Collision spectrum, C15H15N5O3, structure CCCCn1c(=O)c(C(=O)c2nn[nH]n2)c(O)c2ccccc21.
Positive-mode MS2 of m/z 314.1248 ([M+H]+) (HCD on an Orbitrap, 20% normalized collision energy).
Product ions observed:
151.0752 : 12
168.0808 : 8
188.0341 : 3
201.0419 : 2
202.0498 : 38
206.0448 : 6
240.1022 : 3
244.0970 : 40
257.1047 : 18
258.1127 : 32
262.1076 : 100
271.1081 : 2
286.1195 : 5
314.1239 : 17
